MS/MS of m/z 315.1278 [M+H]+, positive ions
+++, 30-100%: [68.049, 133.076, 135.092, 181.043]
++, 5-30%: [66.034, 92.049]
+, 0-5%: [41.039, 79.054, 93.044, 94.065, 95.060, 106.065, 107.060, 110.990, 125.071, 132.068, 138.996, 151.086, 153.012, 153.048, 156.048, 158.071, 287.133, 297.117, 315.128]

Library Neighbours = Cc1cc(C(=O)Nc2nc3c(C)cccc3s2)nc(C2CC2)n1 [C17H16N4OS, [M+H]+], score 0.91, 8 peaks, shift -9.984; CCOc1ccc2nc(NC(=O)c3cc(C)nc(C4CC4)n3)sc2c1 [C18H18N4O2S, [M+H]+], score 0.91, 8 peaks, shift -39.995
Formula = C16H18N4OS
Fragments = 297.117 C16H17N4S+, 181.043 C8H9N2OS+, 135.092 C8H11N2+, 133.076 C8H9N2+
Smiles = Cc1cc(C(=O)Nc2nc3c(s2)CCCC3)nc(C2CC2)n1
Instrument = Orbitrap ID-X
Collision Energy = 60% (normalized)
